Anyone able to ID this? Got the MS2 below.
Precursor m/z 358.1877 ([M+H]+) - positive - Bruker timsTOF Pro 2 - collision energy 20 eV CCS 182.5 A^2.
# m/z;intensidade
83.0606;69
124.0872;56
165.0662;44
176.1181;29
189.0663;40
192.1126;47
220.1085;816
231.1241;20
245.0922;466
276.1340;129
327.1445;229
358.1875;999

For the [M+H]+ case the neutral comes to 358.1877 - 1.0073 = 357.1804 Da.
Q: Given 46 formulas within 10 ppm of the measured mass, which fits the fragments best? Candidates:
C18H23N5O3 +0.9 ppm, 100%
C13H24ClN9O +3.3 ppm, 99%
C12H24N9O2P +3.8 ppm, 100%
C16H22F3N5O +7.8 ppm, 100%
Coverage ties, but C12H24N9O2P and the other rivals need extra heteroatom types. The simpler C18H23N5O3 is right (+0.9 ppm; RDBE 10).
The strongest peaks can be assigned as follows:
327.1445 C17H19N4O3+, loss of methylamine (CH5N)
276.1340 C14H18N3O3+, loss of C4H6N2
245.0922 C13H13N2O3+, loss of C5H11N3
220.1085 C11H14N3O2+, loss of C7H10N2O
192.1126 C10H14N3O+, loss of C8H10N2O2
189.0663 C10H9N2O2+, loss of C8H15N3O
165.0662 C8H9N2O2+, loss of C10H15N3O
124.0872 C6H10N3+, loss of C12H14N2O3
83.0606 C4H7N2+, loss of C14H17N3O3
Substructure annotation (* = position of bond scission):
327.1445 *C(=O)CCC(C(=O)N(C)c1ccc(OC)nc1)C(*)c1nccn1C
276.1340 *C1C(C(=O)N(C)c2ccc(OC)nc2)CCC(=O)N1C
220.1085 *C(=O)C1CCC(=O)N(C)C1c1nccn1C
192.1126 *C1CCC(=O)N(C)C1c1nccn1C
Identified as COc1ccc(N(C)C(=O)C2CCC(=O)N(C)C2c2nccn2C)cn1 (molecular formula C18H23N5O3).
